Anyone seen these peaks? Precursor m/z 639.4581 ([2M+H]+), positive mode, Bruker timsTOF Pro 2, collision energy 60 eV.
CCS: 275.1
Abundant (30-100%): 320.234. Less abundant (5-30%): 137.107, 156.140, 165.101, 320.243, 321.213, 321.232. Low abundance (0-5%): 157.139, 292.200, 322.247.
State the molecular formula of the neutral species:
C18H29N3O2
Identify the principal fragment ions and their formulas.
320.234 C18H30N3O2+; 165.101 C9H13N2O+; 156.140 C9H18NO+; 137.107 C8H13N2+
Detected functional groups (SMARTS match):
amide; pyrrolidine; pyrazole
Elucidated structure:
CCn1nc(C)c(CC(=O)N2CCC(C3CCOCC3)C2)c1C
